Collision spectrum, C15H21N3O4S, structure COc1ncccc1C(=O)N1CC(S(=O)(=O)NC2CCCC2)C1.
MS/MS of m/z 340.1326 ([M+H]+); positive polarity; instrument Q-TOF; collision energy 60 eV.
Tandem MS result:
LARGE (30-100%): 78.0341 [C5H4N+] 136.0400 [C7H6NO2+] | MEDIUM (5-30%): 80.0501 [C5H6N+] 106.0291 [C6H4NO+] 108.0447 [C6H6NO+] 122.0237 [C6H4NO2+] | SMALL (0-5%): 121.0408 [C6H5N2O+] 124.0398 [C6H6NO2+]
